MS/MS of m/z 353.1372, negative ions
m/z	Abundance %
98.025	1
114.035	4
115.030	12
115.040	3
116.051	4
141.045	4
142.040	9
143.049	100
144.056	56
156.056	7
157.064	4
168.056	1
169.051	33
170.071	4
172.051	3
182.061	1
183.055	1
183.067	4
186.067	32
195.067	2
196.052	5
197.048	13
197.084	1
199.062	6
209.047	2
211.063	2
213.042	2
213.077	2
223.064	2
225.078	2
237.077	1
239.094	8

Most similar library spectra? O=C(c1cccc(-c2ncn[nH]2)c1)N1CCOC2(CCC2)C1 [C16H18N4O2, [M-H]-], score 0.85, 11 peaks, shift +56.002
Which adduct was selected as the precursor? [M-H]-
Write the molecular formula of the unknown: C17H18N6O3
For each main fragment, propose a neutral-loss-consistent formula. 186.067 C10H8N3O-; 169.051 C9H5N4-; 144.056 C8H6N3-
Connectivity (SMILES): Cc1noc(C2C(C)OCCN2C(=O)c2cccc(-c3ncn[nH]3)c2)n1
Instrument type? Bruker timsTOF Pro 2
Collision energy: 60 eV
CCS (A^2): 188.1
